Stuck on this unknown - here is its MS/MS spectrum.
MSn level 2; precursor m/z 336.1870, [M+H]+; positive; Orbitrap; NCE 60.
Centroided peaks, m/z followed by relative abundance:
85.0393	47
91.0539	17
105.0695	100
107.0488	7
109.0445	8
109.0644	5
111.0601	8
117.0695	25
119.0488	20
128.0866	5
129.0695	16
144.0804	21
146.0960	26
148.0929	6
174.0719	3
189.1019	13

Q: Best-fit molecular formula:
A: C18H23F2N3O
Q: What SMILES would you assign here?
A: O=C(NCC1Cc2ccccc2CN1)N1CCC2(CC1)CC2(F)F
